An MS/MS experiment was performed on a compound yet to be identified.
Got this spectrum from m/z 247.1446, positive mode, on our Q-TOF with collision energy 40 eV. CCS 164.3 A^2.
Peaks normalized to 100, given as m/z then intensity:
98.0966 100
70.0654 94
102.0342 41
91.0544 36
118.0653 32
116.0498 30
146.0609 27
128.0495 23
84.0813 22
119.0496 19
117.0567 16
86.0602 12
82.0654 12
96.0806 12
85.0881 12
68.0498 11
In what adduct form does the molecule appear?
[M+H]+
Candidate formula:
C14H18N2O2
Structural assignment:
CC1CN(CCOc2ccc(C#N)cc2)CCO1
